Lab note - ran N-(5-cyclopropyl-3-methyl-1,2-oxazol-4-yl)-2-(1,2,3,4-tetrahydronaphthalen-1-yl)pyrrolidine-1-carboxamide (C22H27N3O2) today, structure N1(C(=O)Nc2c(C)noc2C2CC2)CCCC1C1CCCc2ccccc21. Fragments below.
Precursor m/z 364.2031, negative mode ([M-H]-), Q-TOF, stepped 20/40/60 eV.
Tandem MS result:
dominant (>30%): [164.060 [C8H8N2O2-], 323.177 [C20H23N2O2-]]
intermediate (5-30%): [96.046 [C5H6NO-], 137.072 [C7H9N2O-], 198.129 [C14H16N-], 364.204 [C22H26N3O2-]]
minor (<5%): [124.041, 131.087 [C10H11-], 139.051 [C6H7N2O2-]]
